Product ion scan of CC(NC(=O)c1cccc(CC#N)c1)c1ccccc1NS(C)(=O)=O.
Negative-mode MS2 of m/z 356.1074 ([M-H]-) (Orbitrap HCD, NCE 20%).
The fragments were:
strong (>30%): 356.1069 [C18H18N3O3S-]
medium (5-30%): 159.0557 [C9H7N2O-] 196.0430 [C9H10NO2S-]
weak (<5%): 278.1292 [C17H16N3O-]
